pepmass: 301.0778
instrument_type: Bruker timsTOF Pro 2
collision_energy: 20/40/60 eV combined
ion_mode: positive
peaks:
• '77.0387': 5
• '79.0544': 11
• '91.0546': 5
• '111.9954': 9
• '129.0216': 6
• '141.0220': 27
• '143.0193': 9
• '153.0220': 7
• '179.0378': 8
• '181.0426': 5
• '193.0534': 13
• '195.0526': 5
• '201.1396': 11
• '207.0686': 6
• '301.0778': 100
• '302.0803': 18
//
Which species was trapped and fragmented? [M+H]+. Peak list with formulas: 207.0686 C11H12ClN2+, 201.1396 C13H17N2+, 193.0534 C10H10ClN2+, 179.0378 C9H8ClN2+, 153.0220 C7H6ClN2+, 141.0220 C6H6ClN2+, 111.9954 C5H3ClN+, 79.0544 C6H7+. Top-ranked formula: C13H17ClN2O2S. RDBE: 6. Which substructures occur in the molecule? aniline nitrogen; pyridine; piperidine; aryl chloride. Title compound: 7-(3-chloropyridin-2-yl)-2lambda6-thia-7-azaspiro[4.5]decane-2,2-dione. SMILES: O=S1(=O)CCC2(CCCN(c3ncccc3Cl)C2)C1.
